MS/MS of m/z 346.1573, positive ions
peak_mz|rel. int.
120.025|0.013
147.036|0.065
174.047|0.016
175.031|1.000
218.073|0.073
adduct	[M+H]+
formula	C18H20FN3O3
precursor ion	C18H21FN3O3+
fragments	218.073 C11H9FN3O+; 175.031 C9H4FN2O+; 147.036 C8H4FN2+
rdbe	10
smiles	O=C(c1cc2nccnc2cc1F)N1CCOCC1C1CCCC1O
instrument	Bruker timsTOF Pro 2
collision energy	40 eV
ccs	177.2
